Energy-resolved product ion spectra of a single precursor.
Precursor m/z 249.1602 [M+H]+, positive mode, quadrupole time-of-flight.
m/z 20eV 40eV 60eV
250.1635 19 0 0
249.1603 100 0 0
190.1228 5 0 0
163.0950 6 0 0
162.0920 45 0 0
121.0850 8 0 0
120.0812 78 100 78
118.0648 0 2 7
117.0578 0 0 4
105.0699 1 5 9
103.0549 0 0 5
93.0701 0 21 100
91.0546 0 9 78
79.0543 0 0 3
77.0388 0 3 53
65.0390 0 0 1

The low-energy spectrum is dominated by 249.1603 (C14H21N2O2+), the high-energy spectrum by 93.0701 (C7H9+).
{"fragments": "162.0920 C10H12NO+; 120.0812 C8H10N+; 93.0701 C7H9+; 91.0546 C7H7+; 77.0388 C6H5+", "formula": "C14H20N2O2", "smiles": "c1(CN2CCOCC2)ccccc1CNC(C)=O"}
